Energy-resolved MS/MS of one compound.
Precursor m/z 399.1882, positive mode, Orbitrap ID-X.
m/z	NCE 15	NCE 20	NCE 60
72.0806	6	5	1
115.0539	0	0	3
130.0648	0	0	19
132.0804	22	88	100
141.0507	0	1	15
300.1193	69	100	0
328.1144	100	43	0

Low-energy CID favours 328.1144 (C19H16F2NO2+), whereas high-energy CID favours 132.0804 (C9H10N+).
- Precursor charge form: [M+H]+
- Fragment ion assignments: 328.1144 C19H16F2NO2+, 300.1193 C18H16F2NO+, 141.0507 C8H7F2+, 132.0804 C9H10N+, 130.0648 C9H8N+
- So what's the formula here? C23H24F2N2O2
- 2D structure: O=C(C1Cc2ccccc2CN1C(=O)Cc1ccc(C(F)F)cc1)N1CCCC1
